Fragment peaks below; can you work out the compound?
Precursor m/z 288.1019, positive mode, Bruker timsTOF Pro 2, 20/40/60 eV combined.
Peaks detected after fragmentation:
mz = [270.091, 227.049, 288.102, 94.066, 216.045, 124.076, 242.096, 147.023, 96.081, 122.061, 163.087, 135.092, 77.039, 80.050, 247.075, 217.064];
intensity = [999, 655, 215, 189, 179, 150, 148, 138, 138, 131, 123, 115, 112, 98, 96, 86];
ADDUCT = [M+H]+
FORMULA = C11H17N3O4S
SMILES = CC1C2CN(S(=O)(=O)N(C)CCC#N)C1(C(=O)O)C2
NAME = rac-(1R,4S,5S)-2-[(2-cyanoethyl)(methyl)sulfamoyl]-5-methyl-2-azabicyclo[2.1.1]hexane-1-carboxylic acid
